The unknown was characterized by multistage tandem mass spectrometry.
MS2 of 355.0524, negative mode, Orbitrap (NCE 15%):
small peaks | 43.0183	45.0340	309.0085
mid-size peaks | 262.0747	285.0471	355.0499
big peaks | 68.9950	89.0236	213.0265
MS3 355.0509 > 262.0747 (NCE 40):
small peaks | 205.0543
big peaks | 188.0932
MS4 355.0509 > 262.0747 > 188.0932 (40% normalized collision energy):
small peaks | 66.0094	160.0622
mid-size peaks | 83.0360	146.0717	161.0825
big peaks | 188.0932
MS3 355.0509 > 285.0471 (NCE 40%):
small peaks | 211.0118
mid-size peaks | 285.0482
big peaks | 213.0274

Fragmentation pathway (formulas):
C13H9F6N2O3- -(C3H2O2)-> C10H7F6N2O-
Adduct	[M-H]-
Formula	C13H10F6N2O3
Smiles	CCOC(=O)N1C(=O)c2ccccc2NC1(C(F)(F)F)C(F)(F)F
